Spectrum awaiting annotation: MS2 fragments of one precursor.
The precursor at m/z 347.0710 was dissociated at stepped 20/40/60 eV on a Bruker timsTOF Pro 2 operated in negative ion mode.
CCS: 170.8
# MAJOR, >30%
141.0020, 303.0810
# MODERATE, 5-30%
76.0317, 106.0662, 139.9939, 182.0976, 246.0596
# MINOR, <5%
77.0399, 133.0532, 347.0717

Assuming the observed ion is [M-H]-, M is 347.0710 + 1.0073 = 348.0783 Da.
formula_candidates=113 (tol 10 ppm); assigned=C16H16N2O5S; error=+0.8 ppm; rdbe=10
Top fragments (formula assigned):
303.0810 C15H15N2O3S-, loss of carbon dioxide (CO2)
246.0596 C13H12NO2S-, loss of C3H3NO3
141.0020 C6H5O2S-, loss of C10H10N2O3
139.9939 C6H4O2S-, loss of C10H11N2O3
133.0532 C8H7NO-, loss of C8H8NO4S
106.0662 C7H8N-, loss of C9H7NO5S
76.0317 C6H4-, loss of C10H11N2O5S
Confirmed: OC(=O)Cc1cccc(NS(=O)(=O)c2ccc(C(=O)NC)cc2)c1 (C16H16N2O5S).
